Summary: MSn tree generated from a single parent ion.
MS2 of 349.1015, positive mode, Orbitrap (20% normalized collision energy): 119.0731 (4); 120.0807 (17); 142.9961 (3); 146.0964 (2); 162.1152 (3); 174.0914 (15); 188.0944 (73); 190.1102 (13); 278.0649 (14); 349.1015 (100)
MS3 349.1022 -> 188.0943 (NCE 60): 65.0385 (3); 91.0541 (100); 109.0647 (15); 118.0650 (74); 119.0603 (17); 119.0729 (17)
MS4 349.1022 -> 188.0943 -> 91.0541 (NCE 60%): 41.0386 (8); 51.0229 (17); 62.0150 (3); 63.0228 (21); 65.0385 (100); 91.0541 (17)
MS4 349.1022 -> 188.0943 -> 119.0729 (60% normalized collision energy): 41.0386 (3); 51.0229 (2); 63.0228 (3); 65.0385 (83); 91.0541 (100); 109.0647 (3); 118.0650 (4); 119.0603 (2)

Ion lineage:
C17H18FN2O3S+ -(C6H6FO2S)-> C11H12N2O+ -(C4H5N2O)-> C7H7+
C17H18FN2O3S+ -(C6H6FO2S)-> C11H12N2O+ -(C3H3NO)-> C8H9N+
Question: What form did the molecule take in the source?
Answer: [M+H]+
Question: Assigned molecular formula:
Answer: C17H17FN2O3S
Question: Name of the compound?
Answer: 3-FLUORO-N-[1-(4-METHYLPHENYL)-2-OXOPYRROLIDIN-3-YL]BENZENE-1-SULFONAMIDE
Question: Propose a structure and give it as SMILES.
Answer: Cc1ccc(N2CCC(NS(=O)(=O)c3cccc(F)c3)C2=O)cc1
